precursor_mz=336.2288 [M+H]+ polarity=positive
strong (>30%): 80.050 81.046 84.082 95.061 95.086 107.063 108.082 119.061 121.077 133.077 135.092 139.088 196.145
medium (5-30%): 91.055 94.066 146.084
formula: C18H29N3O3
fragments: 135.092 C8H11N2+; 133.077 C8H9N2+; 121.077 C7H9N2+; 119.061 C7H7N2+; 107.063 C6H7N2+; 95.086 C7H11+; 95.061 C5H7N2+; 81.046 C4H5N2+
diagnostic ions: 84.082 = tetrahydropyridinium (piperidine type)
smiles: CCC1OCCCC1C(=O)N1CCC(c2ccnn2CCO)CC1
instrument: Bruker timsTOF Pro 2
collision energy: 60 eV
ccs: 184.4
